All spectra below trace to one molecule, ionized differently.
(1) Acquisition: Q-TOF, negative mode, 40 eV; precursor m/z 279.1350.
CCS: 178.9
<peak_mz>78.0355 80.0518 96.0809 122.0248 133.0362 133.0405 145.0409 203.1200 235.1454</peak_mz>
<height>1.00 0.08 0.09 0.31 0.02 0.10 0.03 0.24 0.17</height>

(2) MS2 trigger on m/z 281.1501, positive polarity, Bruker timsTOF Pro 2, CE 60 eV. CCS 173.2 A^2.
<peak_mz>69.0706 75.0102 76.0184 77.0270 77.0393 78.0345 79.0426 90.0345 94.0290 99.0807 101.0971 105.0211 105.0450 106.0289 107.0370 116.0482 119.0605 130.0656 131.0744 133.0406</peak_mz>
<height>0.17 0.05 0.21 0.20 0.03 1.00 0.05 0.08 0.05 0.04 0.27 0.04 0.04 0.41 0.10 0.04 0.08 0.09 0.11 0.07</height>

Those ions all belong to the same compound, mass 280.1423 from 279.1350 as [M-H]-; 280.1428 from 281.1501 as [M+H]+.
Question: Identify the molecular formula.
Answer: C14H20N2O4
Question: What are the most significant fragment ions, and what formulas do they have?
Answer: from the [M-H]- precursor, 235.1454 C13H19N2O2-; 203.1200 C12H15N2O-; 133.0405 C7H5N2O-; 122.0248 C6H4NO2-; 78.0355 C5H4N-
Question: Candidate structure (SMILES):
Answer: COC(CNC(=O)c1ccnc(C(=O)O)c1)C(C)(C)C
